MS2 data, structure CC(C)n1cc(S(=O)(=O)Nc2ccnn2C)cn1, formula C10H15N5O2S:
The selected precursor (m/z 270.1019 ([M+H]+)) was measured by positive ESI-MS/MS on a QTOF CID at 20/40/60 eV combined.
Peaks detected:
69.0447 16 C3H5N2+
96.0560 96 C4H6N3+
111.0920 9 C6H11N2+
130.9914 16 C3H3N2O2S+
160.0181 18 C4H6N3O2S+
173.0387 6 C6H9N2O2S+
228.0556 7 C7H10N5O2S+
270.1027 100 C10H16N5O2S+
